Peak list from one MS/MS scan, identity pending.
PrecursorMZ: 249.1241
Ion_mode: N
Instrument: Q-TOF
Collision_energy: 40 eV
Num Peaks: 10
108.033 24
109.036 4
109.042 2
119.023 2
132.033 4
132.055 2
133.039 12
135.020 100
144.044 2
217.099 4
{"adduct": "[M-H]-", "formula": "C13H18N2O3", "smiles": "COc1ccncc1NC(=O)CCC1CCOC1"}
